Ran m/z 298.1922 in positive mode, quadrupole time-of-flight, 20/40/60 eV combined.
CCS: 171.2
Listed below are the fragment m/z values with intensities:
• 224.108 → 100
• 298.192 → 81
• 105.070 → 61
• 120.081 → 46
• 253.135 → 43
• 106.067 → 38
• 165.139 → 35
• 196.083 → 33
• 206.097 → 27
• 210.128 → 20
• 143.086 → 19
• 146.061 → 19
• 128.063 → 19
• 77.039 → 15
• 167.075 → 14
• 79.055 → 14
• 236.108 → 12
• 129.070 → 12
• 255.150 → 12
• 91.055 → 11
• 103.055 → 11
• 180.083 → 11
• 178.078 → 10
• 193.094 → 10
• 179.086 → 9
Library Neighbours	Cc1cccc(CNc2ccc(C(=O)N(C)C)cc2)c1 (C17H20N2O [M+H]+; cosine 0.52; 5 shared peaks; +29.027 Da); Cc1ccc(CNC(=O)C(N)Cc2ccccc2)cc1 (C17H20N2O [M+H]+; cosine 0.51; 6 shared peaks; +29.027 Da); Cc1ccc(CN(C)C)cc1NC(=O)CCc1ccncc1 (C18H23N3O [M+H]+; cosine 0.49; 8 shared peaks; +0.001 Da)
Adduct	[M+H]+
Formula	C18H23N3O
Neutral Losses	C2H7N (dimethylamine or ethylamine) to 253.135
Smiles	CN(C)Cc1cccc(CNC(=O)c2[nH]ccc2C2CC2)c1
Name	3-cyclopropyl-N-({3-[(dimethylamino)methyl]phenyl}methyl)-1H-pyrrole-2-carboxamide
